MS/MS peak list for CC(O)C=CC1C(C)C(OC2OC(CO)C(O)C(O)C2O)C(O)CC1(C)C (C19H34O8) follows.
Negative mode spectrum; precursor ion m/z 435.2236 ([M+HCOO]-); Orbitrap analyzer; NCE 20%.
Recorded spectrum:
```text
44.9978   100 (CHO2-)
71.0135   5 (C3H3O2-)
73.0292   3 (C3H5O2-)
85.0293   2 (C4H5O2-)
97.0292   4 (C5H5O2-)
101.0242   16 (C4H5O3-)
113.0242   4 (C5H5O3-)
141.0191   11 (C6H5O4-)
161.0453   20 (C6H9O5-)
273.0753   5
389.2165   93 (C19H33O8-)
435.2226   9
```
